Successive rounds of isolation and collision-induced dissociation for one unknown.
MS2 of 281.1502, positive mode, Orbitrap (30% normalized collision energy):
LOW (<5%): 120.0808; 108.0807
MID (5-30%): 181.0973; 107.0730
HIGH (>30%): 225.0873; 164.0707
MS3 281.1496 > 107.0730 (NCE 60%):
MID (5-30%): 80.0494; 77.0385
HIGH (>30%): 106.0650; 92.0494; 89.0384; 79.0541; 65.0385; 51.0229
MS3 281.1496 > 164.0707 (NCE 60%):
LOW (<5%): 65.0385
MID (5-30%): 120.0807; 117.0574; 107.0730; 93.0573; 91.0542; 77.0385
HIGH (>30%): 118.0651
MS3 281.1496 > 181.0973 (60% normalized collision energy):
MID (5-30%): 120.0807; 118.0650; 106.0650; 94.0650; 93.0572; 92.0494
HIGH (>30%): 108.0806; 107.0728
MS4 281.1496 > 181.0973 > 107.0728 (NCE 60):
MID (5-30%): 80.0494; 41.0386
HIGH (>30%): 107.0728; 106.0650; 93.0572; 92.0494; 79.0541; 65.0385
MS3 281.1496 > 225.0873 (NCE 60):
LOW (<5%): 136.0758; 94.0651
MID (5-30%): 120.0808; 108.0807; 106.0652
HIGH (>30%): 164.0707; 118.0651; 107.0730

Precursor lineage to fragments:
C14H21N2O4+ -(C7H12NO4)-> C7H9N+
C14H21N2O4+ -(C5H11NO2)-> C9H10NO2+
C14H21N2O4+ -(C5H8O2)-> C9H13N2O2+ -(C2H4NO2)-> C7H9N+
C14H21N2O4+ -(C4H8)-> C10H13N2O4+
- Adduct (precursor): [M+H]+
- Assigned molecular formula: C14H20N2O4
- Proposed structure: Cc1cc(CC(NC(=O)OC(C)(C)C)C(=O)O)ccn1
